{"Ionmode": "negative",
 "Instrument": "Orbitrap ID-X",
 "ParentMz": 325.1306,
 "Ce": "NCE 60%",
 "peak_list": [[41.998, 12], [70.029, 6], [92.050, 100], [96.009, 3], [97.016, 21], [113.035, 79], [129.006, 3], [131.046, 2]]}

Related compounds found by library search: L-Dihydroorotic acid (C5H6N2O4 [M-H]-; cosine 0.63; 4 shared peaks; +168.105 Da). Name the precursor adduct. [M-H]-. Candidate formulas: C17H18N4O3 (0.0 ppm), C9H22N6O5S (+2.0 ppm), C14H27FO3S2 (-2.1 ppm); 24 CHNOPSFCl formulas within 5 ppm. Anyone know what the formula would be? C17H18N4O3. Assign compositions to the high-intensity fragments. 113.035 C4H5N2O2-; 92.050 C6H6N-; 41.998 CNO-. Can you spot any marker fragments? 41.998 = cyanate. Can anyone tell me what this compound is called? 2-(4-anilino-4-oxobutanoyl)-N-phenylhydrazinecarboxamide. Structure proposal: O=C(CCC(=O)Nc1ccccc1)NNC(=O)Nc1ccccc1.
